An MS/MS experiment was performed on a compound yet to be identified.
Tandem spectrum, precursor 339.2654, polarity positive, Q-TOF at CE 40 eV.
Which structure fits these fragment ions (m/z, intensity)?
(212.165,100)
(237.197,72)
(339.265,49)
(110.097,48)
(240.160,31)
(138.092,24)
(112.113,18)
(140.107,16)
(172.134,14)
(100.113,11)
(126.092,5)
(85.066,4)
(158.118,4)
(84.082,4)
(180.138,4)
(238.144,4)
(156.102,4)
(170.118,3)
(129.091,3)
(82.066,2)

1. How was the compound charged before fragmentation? [M+H]+
2. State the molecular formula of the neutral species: C19H34N2O3
3. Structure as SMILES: O=C(C1CCCN(CCOCC2CCCO2)C1)N1CCCCCC1
